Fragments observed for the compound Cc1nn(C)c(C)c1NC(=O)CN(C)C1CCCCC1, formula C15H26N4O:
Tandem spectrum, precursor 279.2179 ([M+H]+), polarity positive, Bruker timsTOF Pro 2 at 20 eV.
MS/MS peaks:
m/z	Abund
126.103	46
126.129	37
197.141	61
279.218	100
Ion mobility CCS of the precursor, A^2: 169.9
